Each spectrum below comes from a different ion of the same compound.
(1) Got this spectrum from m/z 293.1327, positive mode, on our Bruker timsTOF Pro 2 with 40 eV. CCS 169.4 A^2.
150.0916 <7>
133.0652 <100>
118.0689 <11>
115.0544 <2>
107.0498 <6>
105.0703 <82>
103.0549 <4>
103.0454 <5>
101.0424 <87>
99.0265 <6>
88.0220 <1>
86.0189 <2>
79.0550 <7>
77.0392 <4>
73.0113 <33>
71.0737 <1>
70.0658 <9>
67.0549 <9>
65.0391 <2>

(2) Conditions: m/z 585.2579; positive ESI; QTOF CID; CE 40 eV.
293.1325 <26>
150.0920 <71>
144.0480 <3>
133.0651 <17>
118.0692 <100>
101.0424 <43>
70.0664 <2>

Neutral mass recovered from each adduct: 292.1254 from 293.1327 as [M+H]+; 292.1253 from 585.2579 as [2M+H]+.
FORMULA	C15H20N2O2S
FRAGMENTS	from the [M+H]+ precursor, 133.0652 C9H9O+; 118.0689 C5H12NS+; 105.0703 C8H9+; 101.0424 C5H9S+; 73.0113 C3H5S+
SMILES	c1ccc2c(c1)OCC(NC(=O)NCC1(SC)CC1)C2
